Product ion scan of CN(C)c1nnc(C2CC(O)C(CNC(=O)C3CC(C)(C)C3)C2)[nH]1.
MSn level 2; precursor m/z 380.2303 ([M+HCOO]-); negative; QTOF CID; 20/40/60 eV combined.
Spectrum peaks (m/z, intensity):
Peak m/z,abundance,label
334.2258,100.0,C17H28N5O2-
316.2139,14.6,C17H26N5O-
205.1095,11.5,C10H13N4O-
126.0921,11.3,C7H12NO-
189.1146,6.1,C10H13N4-
177.1146,5.0,C9H13N4-
207.1249,4.9,C10H15N4O-
CCS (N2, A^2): 197.8
